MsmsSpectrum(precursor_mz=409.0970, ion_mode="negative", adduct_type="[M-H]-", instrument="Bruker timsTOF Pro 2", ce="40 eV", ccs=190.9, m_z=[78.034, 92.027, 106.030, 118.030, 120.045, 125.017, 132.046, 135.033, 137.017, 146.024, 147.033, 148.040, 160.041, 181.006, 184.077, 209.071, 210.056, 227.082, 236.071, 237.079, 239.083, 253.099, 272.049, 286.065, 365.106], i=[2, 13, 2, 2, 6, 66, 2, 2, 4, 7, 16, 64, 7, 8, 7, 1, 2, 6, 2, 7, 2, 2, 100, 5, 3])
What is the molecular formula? C22H19ClN2O4. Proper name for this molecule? 3-(3-chlorophenyl)-2-({3-[(pyridin-3-yl)methoxy]phenyl}formamido)propanoic acid. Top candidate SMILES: O=C(NC(Cc1cccc(Cl)c1)C(=O)O)c1cccc(OCc2cccnc2)c1.
